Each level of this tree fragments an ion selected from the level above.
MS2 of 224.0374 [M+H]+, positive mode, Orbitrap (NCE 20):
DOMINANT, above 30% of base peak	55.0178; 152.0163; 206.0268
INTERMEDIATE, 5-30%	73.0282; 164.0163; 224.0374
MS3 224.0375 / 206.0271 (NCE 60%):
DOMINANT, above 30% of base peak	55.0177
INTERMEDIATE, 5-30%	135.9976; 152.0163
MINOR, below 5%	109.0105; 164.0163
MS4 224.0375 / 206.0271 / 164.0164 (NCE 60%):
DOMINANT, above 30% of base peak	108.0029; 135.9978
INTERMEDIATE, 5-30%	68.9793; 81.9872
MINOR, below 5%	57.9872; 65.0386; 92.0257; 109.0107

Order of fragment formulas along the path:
C10H10NO3S+, minus H2O gives C10H8NO2S+, minus C2H2O gives C8H6NOS+
{"formula": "C10H9NO3S", "smiles": "O=C(O)CCn1sc2ccccc2c1=O"}
